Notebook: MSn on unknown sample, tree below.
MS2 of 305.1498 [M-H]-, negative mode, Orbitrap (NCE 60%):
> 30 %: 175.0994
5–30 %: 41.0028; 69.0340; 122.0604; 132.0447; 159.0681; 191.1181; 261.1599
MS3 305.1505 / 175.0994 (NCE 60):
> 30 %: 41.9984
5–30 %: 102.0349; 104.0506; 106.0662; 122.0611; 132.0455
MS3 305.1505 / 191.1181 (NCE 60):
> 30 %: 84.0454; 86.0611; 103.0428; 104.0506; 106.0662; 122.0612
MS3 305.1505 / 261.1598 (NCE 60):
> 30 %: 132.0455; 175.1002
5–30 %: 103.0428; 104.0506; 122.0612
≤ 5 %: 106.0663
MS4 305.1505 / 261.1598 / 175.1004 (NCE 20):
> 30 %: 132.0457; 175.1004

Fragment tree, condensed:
C16H21N2O4-, minus C5H8NO3 gives C11H13NO-
C16H21N2O4-, minus C5H6O3 gives C11H15N2O-
C16H21N2O4-, minus CO2 gives C15H21N2O2-, minus C4H8NO gives C11H13NO-
FORMULA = C16H22N2O4
SMILES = O=C(O)CCCC(=O)Nc1ccc(CN2CCOCC2)cc1
